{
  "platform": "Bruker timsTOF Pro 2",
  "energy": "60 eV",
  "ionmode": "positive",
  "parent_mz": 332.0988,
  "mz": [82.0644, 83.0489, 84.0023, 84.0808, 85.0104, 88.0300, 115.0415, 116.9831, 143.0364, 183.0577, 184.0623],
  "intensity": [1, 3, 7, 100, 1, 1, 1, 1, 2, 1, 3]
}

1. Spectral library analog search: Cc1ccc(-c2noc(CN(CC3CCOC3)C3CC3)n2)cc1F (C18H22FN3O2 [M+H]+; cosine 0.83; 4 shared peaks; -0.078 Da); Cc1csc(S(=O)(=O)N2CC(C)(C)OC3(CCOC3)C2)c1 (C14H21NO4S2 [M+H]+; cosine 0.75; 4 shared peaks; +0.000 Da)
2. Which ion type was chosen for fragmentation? [M+H]+
3. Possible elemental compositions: C14H21NO4S2 (+1.0 ppm), C16H23Cl2NS (-3.9 ppm), C13H24Cl2FNOS (-7.4 ppm), C9H17Cl2F2N7 (+7.5 ppm); 64 CHNOPSFCl formulas within 10 ppm
4. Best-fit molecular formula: C14H21NO4S2
5. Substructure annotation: sulfonamide; morpholine; thiophene
6. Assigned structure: Cc1ccsc1S(=O)(=O)N1CC(C)(C)OC2(CCOC2)C1
